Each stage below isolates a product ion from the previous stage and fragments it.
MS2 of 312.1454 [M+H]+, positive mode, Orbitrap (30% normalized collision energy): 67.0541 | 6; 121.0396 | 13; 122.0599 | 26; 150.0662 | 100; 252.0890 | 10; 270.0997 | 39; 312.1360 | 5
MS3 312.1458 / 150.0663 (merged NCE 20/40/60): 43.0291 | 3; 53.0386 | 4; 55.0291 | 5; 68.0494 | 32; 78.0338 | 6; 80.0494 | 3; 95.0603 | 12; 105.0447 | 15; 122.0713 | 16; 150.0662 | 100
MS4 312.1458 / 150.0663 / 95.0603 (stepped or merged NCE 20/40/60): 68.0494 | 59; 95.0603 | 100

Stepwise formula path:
C16H18N5O2+, minus C9H10N2O gives C7H8N3O+, minus C2HNO gives C5H7N2+
{"formula": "C16H17N5O2", "name": "N-[3-(furan-2-yl)-1-(propan-2-yl)-1H-pyrazol-5-yl]-2-(pyrimidin-5-yl)acetamide", "smiles": "CC(C)n1nc(-c2ccco2)cc1NC(=O)Cc1cncnc1"}
